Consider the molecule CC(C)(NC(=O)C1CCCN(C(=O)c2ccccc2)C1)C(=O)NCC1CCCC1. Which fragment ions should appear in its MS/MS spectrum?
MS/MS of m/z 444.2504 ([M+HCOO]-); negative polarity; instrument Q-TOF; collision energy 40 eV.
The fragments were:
up to 5%	247.1812 [C15H23N2O-]
5 to 30%	120.0451 [C7H6NO-]; 209.1291 [C11H17N2O2-]; 398.2451 [C23H32N3O3-]
over 30%	183.1505 [C10H19N2O-]; 265.1925 [C15H25N2O2-]; 277.1920 [C16H25N2O2-]
Collision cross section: 204.8
